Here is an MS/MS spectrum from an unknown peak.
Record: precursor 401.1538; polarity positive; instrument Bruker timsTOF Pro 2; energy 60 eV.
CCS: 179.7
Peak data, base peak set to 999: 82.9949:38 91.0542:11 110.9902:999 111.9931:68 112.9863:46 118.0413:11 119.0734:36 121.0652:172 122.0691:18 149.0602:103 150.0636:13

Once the [M+H]+ adduct is accounted for, M = 401.1538 - 1.0073 = 400.1465 Da.
formula_candidates=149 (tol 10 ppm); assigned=C21H24N2O4S; error=+2.1 ppm; rdbe=11
Explained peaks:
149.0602 C9H9O2+, loss of C12H16N2O2S
121.0652 C8H9O+, loss of C13H16N2O3S
119.0734 C8H9N+, loss of C13H16NO4S
110.9902 C5H3OS+, loss of C16H22N2O3
82.9949 C4H3S+, loss of C17H22N2O4
Substructures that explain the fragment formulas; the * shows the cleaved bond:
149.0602 *Cc1ccc(C(=O)OC)cc1
121.0652 *Cc1ccc(C(*)=O)cc1
119.0734 *c1ccc(CN(*)C)cc1
110.9902 *C(=O)c1cccs1
Best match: COC(=O)c1ccc(CN(C)C(=O)C2CCN(C(=O)c3cccs3)CC2)cc1 [C21H24N2O4S]
